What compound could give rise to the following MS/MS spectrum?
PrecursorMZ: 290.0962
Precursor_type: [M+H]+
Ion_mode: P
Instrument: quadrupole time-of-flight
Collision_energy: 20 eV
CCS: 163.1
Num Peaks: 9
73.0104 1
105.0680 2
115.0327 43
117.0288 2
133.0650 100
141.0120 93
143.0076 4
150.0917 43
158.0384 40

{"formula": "C14H15N3O2S", "groups": "alcohol; urea; benzene ring; thiazole", "smiles": "Cc1cnc(NC(=O)NC2c3ccccc3CC2O)s1"}
